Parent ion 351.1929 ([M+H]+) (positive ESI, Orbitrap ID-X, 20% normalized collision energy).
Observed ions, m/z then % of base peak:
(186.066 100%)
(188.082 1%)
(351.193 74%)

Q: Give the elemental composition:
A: C19H22N6O
Q: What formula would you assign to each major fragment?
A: 186.066 C10H8N3O+
Q: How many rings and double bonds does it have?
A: 12
Q: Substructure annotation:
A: amide; pyridine; piperidine; pyrazole
Q: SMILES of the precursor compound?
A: Cn1cc(-c2ncccc2C(=O)N2CCC(c3ccnn3C)CC2)cn1
Q: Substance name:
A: 2-(1-methyl-1H-pyrazol-4-yl)-3-[4-(1-methyl-1H-pyrazol-5-yl)piperidine-1-carbonyl]pyridine
